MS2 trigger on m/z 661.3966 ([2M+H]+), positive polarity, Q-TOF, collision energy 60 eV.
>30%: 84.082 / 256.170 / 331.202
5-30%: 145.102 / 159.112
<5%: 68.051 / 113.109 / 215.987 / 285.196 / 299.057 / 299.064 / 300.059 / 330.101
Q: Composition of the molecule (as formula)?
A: C19H26N2O3
Q: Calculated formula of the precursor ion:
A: C38H53N4O6+
Q: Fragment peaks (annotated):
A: 331.202 C19H27N2O3+; 256.170 C17H22NO+; 159.112 C7H15N2O2+; 145.102 C11H13+; 84.082 C5H10N+
Q: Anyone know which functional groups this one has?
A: carboxylic acid, amide, secondary amine, benzene ring, pyrrolidine
Q: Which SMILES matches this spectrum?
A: CC1(NCC(=O)O)CCN(C(=O)Cc2ccc3c(c2)CCCC3)C1
